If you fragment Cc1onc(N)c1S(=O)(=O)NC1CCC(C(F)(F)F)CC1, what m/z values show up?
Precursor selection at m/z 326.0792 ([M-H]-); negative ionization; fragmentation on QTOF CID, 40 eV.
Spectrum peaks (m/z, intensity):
s (>30%) | 64.9693 191.0797 230.0463
m (5-30%) | 63.9612 122.0412 162.0517 164.0699 171.0734 192.0298 212.0363
w (<5%) | 68.9954 326.0785
